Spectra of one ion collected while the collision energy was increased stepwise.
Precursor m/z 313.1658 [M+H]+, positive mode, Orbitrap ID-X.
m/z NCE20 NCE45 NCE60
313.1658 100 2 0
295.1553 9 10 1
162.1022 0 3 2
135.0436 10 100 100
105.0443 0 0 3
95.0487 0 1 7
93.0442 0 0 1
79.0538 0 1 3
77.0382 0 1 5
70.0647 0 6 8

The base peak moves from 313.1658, C17H21N4O2+, at the lowest energy to 135.0436, C8H7O2+, at the highest.
Fragments: 295.1553 C17H19N4O+; 135.0436 C8H7O2+
Formula: C17H20N4O2
Smiles: COc1ccccc1C(=O)NCc1nccc(N2CCCC2)n1
